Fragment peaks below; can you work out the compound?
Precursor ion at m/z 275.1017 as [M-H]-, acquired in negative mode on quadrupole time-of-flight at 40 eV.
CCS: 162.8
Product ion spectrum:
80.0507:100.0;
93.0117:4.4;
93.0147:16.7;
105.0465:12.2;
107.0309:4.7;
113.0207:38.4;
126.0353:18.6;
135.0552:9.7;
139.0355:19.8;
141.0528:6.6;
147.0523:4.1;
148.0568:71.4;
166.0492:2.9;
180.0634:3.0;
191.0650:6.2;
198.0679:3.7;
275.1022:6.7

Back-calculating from [M-H]-, 275.1017 + 1.0073 yields a neutral mass of 276.1090 Da.
Got 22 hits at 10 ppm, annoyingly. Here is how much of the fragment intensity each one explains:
C12H15F3N2O2 +1.5 ppm, 91%
C15H17FN2S -2.4 ppm, 79%
C10H20N4OS2 +4.1 ppm, 79%
C15H14F2N2O +5.6 ppm, 94%
C12H18F2N2OS -6.6 ppm, 89%
Fragment-based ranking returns C15H14F2N2O; error = +5.6 ppm, RDBE = 9.
My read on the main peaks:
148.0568 C9H7FN-, loss of C6H6FNO
139.0355 C8H5F2-, loss of C7H8N2O
135.0552 C7H7N2O-, loss of C8H6F2
126.0353 C9H4N-, loss of C6H9F2NO
113.0207 C6H3F2-, loss of C9H10N2O
93.0147 C6H2F-, loss of C9H11FN2O
80.0507 C5H6N-, loss of C10H7F2NO
Formula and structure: C15H14F2N2O; Fc1ccc(F)c2c1CCN(C(=O)c1cc[nH]c1C)C2
